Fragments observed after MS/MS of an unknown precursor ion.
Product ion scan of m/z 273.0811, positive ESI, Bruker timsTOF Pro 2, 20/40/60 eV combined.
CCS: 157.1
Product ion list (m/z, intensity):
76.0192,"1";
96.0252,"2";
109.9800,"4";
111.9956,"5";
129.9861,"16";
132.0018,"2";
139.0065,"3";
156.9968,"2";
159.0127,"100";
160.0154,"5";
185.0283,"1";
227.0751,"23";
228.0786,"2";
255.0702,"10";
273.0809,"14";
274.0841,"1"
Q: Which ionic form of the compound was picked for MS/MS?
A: [M+H]+
Q: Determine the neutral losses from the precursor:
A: CH2O2 (formic acid (or H2O + CO)) to 227.0751
Q: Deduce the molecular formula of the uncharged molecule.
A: C12H14ClFN2O2
Q: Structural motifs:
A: carboxylic acid; aniline nitrogen; pyridine; piperidine; aryl fluoride; aryl chloride
Q: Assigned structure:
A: CC1(C(=O)O)CCN(c2ncc(Cl)cc2F)CC1
